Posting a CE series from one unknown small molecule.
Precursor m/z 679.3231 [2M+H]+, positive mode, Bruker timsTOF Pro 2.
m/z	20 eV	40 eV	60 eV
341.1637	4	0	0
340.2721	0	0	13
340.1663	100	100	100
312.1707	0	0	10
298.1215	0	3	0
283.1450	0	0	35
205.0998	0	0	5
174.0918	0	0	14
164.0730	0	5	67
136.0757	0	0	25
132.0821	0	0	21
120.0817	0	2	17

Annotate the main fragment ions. 340.1663 C19H22N3O3+; 283.1450 C17H19N2O2+; 174.0918 C11H12NO+; 164.0730 C9H10NO2+; 136.0757 C8H10NO+; 132.0821 C9H10N+; 120.0817 C8H10N+
What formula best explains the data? C19H21N3O3
What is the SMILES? CC(C)c1cc(C(=O)N2CCN(c3ccccc3)C(=O)C2)cc(O)n1
